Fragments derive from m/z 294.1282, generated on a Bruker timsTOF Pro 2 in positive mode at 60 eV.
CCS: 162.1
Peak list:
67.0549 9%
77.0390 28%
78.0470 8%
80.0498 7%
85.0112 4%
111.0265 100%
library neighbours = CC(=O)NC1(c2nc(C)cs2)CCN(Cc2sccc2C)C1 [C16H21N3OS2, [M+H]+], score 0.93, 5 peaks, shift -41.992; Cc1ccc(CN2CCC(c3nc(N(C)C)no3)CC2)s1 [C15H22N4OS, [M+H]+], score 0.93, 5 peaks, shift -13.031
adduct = [M+H]+
candidate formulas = C11H17F6NO (-1.7 ppm), C14H16F5N (+2.2 ppm), C14H19N3O2S (+3.8 ppm); 29 CHNOPSFCl formulas within 10 ppm
formula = C14H19N3O2S
smiles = COC1CC(c2nc(C)no2)N(CCc2cccs2)C1
